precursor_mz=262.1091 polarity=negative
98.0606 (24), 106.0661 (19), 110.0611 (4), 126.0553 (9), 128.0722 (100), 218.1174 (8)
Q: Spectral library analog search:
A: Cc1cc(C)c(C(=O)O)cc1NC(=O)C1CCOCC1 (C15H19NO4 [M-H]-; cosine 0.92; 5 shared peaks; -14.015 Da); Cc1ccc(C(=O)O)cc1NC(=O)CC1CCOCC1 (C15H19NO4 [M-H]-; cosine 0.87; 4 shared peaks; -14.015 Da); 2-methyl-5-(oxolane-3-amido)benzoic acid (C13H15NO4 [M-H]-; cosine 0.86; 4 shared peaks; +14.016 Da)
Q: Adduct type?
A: [M-H]-
Q: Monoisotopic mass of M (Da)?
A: 263.1158
Q: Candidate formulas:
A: C14H17NO4 (+2.4 ppm), C15H13N5 (-2.7 ppm), C9H18ClN5O2 (+5.6 ppm); 15 CHNOPSFCl formulas within 10 ppm
Q: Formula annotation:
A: C14H17NO4
Q: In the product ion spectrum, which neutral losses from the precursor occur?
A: CO2 (carbon dioxide) to 218.1174
Q: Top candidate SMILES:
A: Cc1ccc(C(=O)O)cc1NC(=O)CC1CCOC1
Q: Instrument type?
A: Bruker timsTOF Pro 2
Q: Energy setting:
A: 40 eV
Q: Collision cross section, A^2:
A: 168.5
